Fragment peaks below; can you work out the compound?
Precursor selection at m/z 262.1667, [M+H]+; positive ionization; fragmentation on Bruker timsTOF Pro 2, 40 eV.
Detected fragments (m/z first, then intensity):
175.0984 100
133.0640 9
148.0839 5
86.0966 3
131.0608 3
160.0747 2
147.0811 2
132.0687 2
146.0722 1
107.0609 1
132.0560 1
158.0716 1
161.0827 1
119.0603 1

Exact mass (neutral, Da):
261.1590
Q: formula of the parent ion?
C13H20N5O+
Fragment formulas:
175.0984 C9H11N4+
The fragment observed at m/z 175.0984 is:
C9H11N4+
What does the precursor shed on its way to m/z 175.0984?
C4H9NO
What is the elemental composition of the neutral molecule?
C13H19N5O
How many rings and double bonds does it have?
7
Contained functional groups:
amide, pyridine, pyrazole
Can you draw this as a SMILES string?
CCN(C)C(=O)C(C)Nc1ccnc2c1cnn2C
